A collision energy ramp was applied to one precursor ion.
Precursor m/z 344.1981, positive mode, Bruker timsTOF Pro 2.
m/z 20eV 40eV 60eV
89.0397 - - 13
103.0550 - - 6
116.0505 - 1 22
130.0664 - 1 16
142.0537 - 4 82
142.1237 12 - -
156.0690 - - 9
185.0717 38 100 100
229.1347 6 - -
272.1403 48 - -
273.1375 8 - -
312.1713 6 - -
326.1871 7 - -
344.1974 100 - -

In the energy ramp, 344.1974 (C19H26N3O3+) starts as the base peak and 185.0717 (C11H9N2O+) ends as it.
Adduct: [M+H]+
Fragments: 272.1403 C15H18N3O2+; 185.0717 C11H9N2O+; 142.1237 C8H16NO+; 142.0537 C9H6N2+
Formula: C19H25N3O3
Smiles: COCC1CN(C(=O)c2cc(C)n(-c3ccccc3)n2)CC(C)(C)O1
